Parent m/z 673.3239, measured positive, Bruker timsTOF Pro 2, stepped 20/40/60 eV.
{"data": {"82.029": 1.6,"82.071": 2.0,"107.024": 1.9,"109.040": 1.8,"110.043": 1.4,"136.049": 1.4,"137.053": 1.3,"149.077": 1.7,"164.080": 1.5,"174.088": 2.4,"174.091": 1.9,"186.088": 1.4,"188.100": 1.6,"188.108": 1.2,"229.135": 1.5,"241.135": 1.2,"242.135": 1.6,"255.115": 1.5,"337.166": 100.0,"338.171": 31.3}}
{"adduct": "[2M+H]+", "formula": "C19H20N4O2", "groups": "amide; methoxy; benzene ring; indole; piperidine", "smiles": "COc1ccc2[nH]cc(C3CCN(C(=O)c4ccnnc4)CC3)c2c1"}
